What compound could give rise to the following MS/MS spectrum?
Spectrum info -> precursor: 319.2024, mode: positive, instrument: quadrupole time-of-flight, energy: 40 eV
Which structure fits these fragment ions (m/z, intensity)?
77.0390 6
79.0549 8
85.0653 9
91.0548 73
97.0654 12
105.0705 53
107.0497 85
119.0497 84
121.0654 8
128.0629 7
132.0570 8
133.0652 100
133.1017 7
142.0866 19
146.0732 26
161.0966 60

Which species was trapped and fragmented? [M+H]+. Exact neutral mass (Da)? 318.1943. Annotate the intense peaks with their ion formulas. 133.0652 C9H9O+, 119.0497 C8H7O+, 107.0497 C7H7O+. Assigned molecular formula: C18H26N2O3. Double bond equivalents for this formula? 7. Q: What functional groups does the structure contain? amide; primary amine; benzene ring. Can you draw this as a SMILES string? NCC1(C(=O)NCc2ccccc2OC2CCC2)CCOCC1.
